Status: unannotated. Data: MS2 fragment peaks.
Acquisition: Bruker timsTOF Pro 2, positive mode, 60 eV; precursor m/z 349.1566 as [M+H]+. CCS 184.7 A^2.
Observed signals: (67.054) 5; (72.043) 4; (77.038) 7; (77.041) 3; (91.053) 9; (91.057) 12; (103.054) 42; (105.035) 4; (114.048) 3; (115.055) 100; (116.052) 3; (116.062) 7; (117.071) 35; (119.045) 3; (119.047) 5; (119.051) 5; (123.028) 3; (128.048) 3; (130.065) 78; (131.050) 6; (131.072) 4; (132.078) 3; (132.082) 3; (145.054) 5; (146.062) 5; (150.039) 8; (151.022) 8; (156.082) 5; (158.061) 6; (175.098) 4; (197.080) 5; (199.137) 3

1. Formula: C18H24N2O3S
2. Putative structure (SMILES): CN(C)S(=O)(=O)c1cccc2c1CCN(C(=O)CC1C=CCC1)C2
